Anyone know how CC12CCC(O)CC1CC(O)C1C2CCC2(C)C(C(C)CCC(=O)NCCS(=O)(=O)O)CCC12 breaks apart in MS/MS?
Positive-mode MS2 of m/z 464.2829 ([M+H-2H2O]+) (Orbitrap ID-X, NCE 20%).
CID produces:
strong (>30%): 102.1273 [C6H16N+] 130.0858 234.0759
medium (5-30%): 113.0592 [C6H9O2+] 126.0215 [C2H8NO3S+] 149.1319 [C11H17+] 161.1319 [C12H17+] 175.1478 [C13H19+] 201.1633 [C15H21+] 206.0808 208.0637 [C7H14NO4S+] 215.1793 [C16H23+] 339.2684 [C24H35O+] 464.2832 [C26H42NO4S+]
weak (<5%): 84.0438 [C4H6NO+] 135.1164 [C10H15+] 147.1161 [C11H15+] 189.1637 [C14H21+] 302.1431 321.2572 [C24H33+]
